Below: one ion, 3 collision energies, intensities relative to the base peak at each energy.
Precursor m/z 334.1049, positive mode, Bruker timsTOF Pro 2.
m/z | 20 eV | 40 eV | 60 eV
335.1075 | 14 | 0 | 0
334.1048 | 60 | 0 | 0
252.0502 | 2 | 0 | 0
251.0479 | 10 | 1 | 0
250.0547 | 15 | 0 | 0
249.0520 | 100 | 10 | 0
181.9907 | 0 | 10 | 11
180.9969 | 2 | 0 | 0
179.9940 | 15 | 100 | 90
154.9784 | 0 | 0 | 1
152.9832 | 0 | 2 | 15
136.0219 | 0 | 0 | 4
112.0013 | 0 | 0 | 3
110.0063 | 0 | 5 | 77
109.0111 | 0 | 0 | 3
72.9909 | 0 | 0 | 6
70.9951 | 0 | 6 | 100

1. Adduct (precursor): [M+H]+
2. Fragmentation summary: 249.0520 C12H13N2S2+, 179.9940 C8H6NS2+, 110.0063 C5H4NS+
3. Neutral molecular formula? C16H19N3OS2
4. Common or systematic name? N-cyclopropyl-1-{[2-(thiophen-3-yl)-1,3-thiazol-4-yl]methyl}pyrrolidine-2-carboxamide
5. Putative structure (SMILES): O=C(NC1CC1)C1CCCN1Cc1csc(-c2ccsc2)n1
